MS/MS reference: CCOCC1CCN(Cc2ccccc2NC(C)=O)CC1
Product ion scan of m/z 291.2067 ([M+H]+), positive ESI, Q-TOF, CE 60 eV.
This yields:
Intense: 106.066
Moderate: 77.040 79.056 98.098 130.066
CCS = 171.3
